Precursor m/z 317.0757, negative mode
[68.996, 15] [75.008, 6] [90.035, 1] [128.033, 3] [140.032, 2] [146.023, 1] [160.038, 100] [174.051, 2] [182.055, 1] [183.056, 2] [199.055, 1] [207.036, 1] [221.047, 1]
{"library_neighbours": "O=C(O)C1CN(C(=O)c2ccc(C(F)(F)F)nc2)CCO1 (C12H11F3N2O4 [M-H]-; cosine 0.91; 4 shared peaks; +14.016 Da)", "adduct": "[M-H]-", "candidate_formulas": "C13H13F3N2O4 (+0.7 ppm), C14H9F3N6 (-3.5 ppm), C10H21Cl2FN4S (-5.7 ppm); 75 CHNOPSFCl formulas within 10 ppm", "formula": "C13H13F3N2O4", "fragments": "160.038 C7H5F3N-, 75.008 C2H3O3-, 68.996 CF3-", "groups": "carboxylic acid; amide; pyridine; trifluoromethyl", "smiles": "Cc1nc(C(F)(F)F)ccc1C(=O)NC1CCOC1C(=O)O", "instrument": "Bruker timsTOF Pro 2", "collision_energy": "60 eV", "ccs": "169.9"}
